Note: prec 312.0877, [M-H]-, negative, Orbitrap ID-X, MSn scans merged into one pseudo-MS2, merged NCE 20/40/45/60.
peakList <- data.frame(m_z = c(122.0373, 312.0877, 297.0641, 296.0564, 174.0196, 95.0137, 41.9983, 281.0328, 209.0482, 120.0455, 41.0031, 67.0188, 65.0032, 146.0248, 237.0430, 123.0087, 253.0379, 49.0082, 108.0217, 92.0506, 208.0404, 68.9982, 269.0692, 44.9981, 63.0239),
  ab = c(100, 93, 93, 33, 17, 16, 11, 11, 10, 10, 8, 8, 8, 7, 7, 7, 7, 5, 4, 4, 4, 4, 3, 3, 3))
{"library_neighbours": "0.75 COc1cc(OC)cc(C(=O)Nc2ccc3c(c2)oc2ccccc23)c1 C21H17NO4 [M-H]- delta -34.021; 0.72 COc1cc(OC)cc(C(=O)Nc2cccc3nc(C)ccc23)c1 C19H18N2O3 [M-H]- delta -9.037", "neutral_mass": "313.0950", "candidate_formulas": "C17H15NO5 (-0.1 ppm), C9H16F5NO5 (+0.4 ppm), C9H17ClFN5O4 (-1.1 ppm), C10H18ClF2N5S (+3.3 ppm), C12H24ClNO2S2 (+4.1 ppm); 25 CHNOPSFCl formulas within 5 ppm", "formula": "C17H15NO5", "precursor_ion": "C17H14NO5-", "fragments": "297.0641 C16H11NO5-; 296.0564 C16H10NO5-; 122.0373 C7H6O2-", "name": "3,5-dimethoxy-N-(1-oxo-1,3-dihydro-2-benzofuran-5-yl)benzamide", "smiles": "c1c(OC)cc(OC)cc1C(=O)Nc1ccc2c(c1)COC2=O"}
